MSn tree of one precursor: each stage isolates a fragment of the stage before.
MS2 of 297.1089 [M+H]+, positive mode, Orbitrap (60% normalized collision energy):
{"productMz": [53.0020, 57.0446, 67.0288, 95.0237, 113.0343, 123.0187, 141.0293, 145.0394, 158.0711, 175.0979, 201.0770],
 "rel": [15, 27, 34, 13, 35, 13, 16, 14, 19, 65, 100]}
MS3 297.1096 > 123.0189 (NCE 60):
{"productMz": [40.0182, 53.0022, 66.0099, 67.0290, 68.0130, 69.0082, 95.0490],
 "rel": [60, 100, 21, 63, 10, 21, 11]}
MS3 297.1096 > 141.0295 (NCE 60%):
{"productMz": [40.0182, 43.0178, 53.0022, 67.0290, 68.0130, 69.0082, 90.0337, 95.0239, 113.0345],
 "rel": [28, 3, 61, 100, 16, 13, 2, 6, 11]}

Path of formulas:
C14H13N6O2+ -(C9H10N4)-> C5H3N2O2+
{"formula": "C14H12N6O2", "smiles": "Cc1nc(-c2cccc(NC(=O)c3ccc(=O)[nH]n3)c2)n[nH]1", "name": "N-[3-(5-methyl-1H-1,2,4-triazol-3-yl)phenyl]-6-oxo-1,6-dihydropyridazine-3-carboxamide"}
